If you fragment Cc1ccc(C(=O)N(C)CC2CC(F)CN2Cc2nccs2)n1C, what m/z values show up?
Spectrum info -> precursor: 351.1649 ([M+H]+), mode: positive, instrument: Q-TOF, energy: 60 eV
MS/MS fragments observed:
strong (>30%): 122.0606
medium (5-30%): 98.0066 94.0659
weak (<5%): 108.0813 93.0580 77.0394 67.0550
